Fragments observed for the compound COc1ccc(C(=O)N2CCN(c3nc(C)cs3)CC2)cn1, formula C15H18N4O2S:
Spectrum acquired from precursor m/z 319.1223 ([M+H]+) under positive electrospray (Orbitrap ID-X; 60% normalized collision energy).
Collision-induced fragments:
(42.0337 4)
(53.0384 5)
(68.0492 9)
(79.0175 4)
(80.0491 13)
(93.0206 6)
(95.0124 41)
(108.0440 33)
(109.0280 3)
(126.0546 4)
(136.0390 100)
